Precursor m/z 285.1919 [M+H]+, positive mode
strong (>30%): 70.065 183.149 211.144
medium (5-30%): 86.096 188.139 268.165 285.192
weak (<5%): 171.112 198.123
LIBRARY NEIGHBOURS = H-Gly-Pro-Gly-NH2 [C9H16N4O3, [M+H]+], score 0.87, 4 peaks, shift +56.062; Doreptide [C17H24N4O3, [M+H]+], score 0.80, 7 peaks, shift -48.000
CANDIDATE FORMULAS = C11H26F2N4S (0.0 ppm), C13H24N4O3 (-0.8 ppm), C8H25ClN8O (+2.2 ppm); 4 CHNOPSFCl formulas within 5 ppm
FORMULA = C13H24N4O3
FRAGMENTS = 268.165 C13H22N3O3+, 211.144 C11H19N2O2+, 188.139 C8H18N3O2+, 183.149 C10H19N2O+, 70.065 C4H8N+
NEUTRAL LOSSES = H3N (ammonia) to 268.165
GROUPS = amide; secondary amine; pyrrolidine
SMILES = CC(C)CC(NC(=O)C1CCCN1)C(=O)NCC(N)=O
NAME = Melanostatin
INSTRUMENT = Orbitrap ID-X
COLLISION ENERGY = 20% (normalized)
